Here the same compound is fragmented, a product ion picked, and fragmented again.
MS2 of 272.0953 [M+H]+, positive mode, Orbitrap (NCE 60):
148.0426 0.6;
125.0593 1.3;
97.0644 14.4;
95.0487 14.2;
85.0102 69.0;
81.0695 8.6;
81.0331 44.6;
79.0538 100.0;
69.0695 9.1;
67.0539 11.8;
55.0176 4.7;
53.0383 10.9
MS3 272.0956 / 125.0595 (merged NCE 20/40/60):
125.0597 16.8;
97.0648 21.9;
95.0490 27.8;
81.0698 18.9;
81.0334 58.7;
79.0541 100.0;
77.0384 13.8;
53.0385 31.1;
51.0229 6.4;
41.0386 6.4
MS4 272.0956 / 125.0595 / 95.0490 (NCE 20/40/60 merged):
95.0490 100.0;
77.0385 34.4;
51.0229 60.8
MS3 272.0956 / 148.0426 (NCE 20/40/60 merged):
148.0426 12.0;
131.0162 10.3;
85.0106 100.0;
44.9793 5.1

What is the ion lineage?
C12H18NO4S+, minus C5H9NO2S gives C7H9O2+, minus CH2O gives C6H7O+
C12H18NO4S+, minus C7H8O2 gives C5H10NO2S+
formula: C12H17NO4S
smiles: C12CCC(CC1C(=O)NC1CSC(C(=O)O)C1)O2
